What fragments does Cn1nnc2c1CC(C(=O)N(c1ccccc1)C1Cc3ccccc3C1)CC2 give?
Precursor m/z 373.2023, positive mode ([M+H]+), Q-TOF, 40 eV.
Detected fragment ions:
strong (>30%): 108.0813 257.1402 [C14H17N4O+] 117.0703 [C9H9+]
medium (5-30%): 373.2031 [C23H25N4O+] 136.0864 [C7H10N3+] 93.0579 [C6H7N+] 120.0450 [C7H6NO+] 187.0871 137.0939
weak (<5%): 115.0546 [C9H7+] 229.1340 106.0654 [C7H8N+] 92.0500 [C6H6N+] 164.0818 [C8H10N3O+] 122.0607 [C7H8NO+] 170.0968 [C12H12N+] 77.0392 [C6H5+]
CCS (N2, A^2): 194.5
